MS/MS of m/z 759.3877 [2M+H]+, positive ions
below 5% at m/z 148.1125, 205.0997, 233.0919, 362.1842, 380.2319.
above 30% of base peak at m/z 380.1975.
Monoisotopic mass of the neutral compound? 379.1896. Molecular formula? C22H25N3O3. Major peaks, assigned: 380.1975 C22H26N3O3+, 233.0919 C12H13N2O3+, 148.1125 C10H14N+. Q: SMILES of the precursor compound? Cc1cc(C)c(N2CC(C(=O)Nc3cnc4c(c3)COCC4)CC2=O)c(C)c1. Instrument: Bruker timsTOF Pro 2. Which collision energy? 20/40/60 eV combined. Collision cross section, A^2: 277.4.
